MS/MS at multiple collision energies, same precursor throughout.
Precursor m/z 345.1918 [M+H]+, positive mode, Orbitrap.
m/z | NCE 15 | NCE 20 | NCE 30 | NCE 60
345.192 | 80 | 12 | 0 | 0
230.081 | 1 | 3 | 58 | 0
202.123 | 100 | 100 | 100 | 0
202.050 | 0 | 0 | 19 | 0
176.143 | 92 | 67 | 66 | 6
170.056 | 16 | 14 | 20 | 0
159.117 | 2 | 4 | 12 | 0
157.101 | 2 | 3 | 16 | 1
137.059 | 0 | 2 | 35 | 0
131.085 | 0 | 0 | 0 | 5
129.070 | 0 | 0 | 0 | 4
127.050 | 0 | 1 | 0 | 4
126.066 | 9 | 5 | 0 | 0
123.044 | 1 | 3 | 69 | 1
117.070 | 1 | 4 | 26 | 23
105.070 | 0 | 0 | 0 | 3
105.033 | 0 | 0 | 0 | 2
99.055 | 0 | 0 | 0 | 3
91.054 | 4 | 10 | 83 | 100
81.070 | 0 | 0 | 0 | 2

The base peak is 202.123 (C13H16NO+) when the collision energy is low and 91.054 (C7H7+) when it is high.
1. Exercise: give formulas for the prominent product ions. 202.123 C13H16NO+, 176.143 C12H18N+, 170.056 C6H8N3O3+, 159.117 C12H15+, 157.101 C12H13+, 117.070 C9H9+, 91.054 C7H7+
2. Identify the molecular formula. C18H24N4O3
3. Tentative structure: O=C(NCCN1C(=O)CNC1=O)N1CCC(Cc2ccccc2)CC1
